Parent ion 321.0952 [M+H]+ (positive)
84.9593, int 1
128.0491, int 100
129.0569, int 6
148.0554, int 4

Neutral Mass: 320.0885
Formula: C15H11F3N4O
Fragments: 128.0491 C9H6N+
Smiles: Cn1cc(NC(=O)c2ccc3ncccc3c2)c(C(F)(F)F)n1
Instrument: Orbitrap ID-X
Collision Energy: NCE 60%
